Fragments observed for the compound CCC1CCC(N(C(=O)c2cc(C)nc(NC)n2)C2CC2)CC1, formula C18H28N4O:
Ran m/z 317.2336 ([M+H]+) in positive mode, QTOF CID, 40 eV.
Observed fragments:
mz: [81.0451, 95.0608, 97.0768, 121.0770, 122.0721, 124.0875, 131.0612, 133.0766, 134.0606, 147.0801, 150.1029, 152.1187, 161.0956, 162.1034, 164.1190, 180.1141, 189.1145, 190.0997, 207.1250]
h: [0.070, 0.307, 0.042, 0.056, 0.656, 0.342, 0.064, 0.067, 0.082, 0.525, 0.046, 0.101, 0.190, 1.000, 0.060, 0.060, 0.301, 0.470, 0.042]
label: [null, "C5H7N2+", null, null, "C6H8N3+", "C6H10N3+", null, null, null, "C10H11O+", "C8H12N3+", null, "C11H13O+", "C9H12N3+", null, null, "C10H13N4+", "C10H12N3O+", "C10H15N4O+"]
